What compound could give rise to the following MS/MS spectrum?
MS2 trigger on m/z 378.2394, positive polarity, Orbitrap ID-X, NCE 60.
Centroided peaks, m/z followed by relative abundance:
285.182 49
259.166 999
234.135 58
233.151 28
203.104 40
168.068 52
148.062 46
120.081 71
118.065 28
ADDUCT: [M+H]+
PRECURSOR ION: C21H28N7+
FRAGMENTS: 285.182 C15H21N6+, 259.166 C13H19N6+, 203.104 C9H11N6+, 148.062 C6H6N5+, 120.081 C8H10N+
FORMULA: C21H27N7
SMILES: Cn1ncc2c(N3CCCCC3)nc(N3CCN(c4ccccc4)CC3)nc21
